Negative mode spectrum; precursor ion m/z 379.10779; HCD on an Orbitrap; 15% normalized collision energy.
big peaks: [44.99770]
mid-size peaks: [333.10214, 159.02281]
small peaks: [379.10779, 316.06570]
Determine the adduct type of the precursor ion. [M+HCOO]-. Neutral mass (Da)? 334.1100. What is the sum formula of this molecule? C15H18N4O3S. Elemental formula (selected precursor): C16H19N4O5S-. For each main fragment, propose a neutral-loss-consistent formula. 333.10214 C15H17N4O3S-; 159.02281 C5H7N2O2S-. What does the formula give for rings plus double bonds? 9. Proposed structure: c12cccc(C(N)=O)c1CCCN2S(=O)(=O)c1cnn(CC)c1.
